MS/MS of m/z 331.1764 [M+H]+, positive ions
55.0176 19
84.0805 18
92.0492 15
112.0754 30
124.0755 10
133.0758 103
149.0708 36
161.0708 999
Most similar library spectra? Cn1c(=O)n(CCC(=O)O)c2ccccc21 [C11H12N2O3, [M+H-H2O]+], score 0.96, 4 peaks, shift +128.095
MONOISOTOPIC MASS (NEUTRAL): 330.1692
MolecularFormula: C17H22N4O3
MS2 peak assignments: 161.0708 C9H9N2O+; 149.0708 C8H9N2O+; 133.0758 C8H9N2+; 112.0754 C6H10NO+
What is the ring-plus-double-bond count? 9
What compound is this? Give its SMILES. C(N)(=O)C1CCCN(C(=O)CCn2c(=O)n(C)c3ccccc32)C1
Instrument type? Orbitrap ID-X
Which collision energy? NCE 60
